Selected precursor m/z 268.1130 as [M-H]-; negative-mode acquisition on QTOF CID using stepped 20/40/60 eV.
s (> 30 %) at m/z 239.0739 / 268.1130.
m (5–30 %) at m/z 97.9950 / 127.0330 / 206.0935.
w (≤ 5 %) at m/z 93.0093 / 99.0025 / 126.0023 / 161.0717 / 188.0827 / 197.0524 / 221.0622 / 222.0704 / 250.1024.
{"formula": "C12H19N3O2S", "smiles": "CCNc1ncc(C(=O)NC2CCCCC2O)s1"}
